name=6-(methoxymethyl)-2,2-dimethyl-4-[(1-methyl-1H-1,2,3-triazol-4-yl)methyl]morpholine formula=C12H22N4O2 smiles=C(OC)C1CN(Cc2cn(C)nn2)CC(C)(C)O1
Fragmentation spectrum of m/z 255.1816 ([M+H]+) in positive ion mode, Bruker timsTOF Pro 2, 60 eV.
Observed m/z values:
68.050,23
70.066,15
80.050,11
82.066,20
84.082,100
94.066,13
95.061,16
96.081,14
97.076,16
98.097,28
108.082,15
109.076,10
